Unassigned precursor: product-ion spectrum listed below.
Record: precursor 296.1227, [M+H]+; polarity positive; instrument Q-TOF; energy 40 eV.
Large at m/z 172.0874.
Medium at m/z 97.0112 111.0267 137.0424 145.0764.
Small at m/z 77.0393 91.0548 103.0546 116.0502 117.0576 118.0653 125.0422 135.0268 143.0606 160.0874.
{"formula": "C17H17N3S", "smiles": "CC1c2ccsc2CCN1c1nc2c(cc1C#N)CCC2"}
